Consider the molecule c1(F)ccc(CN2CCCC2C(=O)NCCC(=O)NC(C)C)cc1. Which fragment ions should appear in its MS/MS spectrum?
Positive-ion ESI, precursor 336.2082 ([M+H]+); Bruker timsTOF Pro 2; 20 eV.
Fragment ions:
<ms2>
  <pt mz="336.2084" intensity="94" ion="C18H27FN3O2+"/>
  <pt mz="277.1355" intensity="8" ion="C15H18FN2O2+"/>
  <pt mz="178.1035" intensity="100" ion="C11H13FN+"/>
  <pt mz="109.0457" intensity="6" ion="C7H6F+"/>
</ms2>
CCS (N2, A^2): 184.2
